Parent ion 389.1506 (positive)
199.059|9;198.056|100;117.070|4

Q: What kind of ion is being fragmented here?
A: [M+H]+
Q: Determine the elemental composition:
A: C23H20N2O4
Q: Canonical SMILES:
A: O=C(c1ccc(Oc2cccnc2)cc1)N1CCCC1c1ccc2c(c1)OCO2
Q: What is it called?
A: 3-{4-[2-(1,3-dioxaindan-5-yl)pyrrolidine-1-carbonyl]phenoxy}pyridine
Q: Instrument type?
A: Bruker timsTOF Pro 2
Q: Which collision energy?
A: 40 eV
Q: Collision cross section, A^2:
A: 185.6
